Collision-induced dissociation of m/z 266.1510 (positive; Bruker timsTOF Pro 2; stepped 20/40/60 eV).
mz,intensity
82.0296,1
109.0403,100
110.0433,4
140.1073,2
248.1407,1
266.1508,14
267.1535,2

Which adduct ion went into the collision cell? [M+H]+. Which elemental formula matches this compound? C13H19N3O3. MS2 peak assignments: 109.0403 C5H5N2O+. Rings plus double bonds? 6. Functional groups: carboxylic acid; amide; piperidine; pyrazole. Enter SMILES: Cn1cc(C(=O)N2CCCC(CCC(=O)O)C2)cn1.
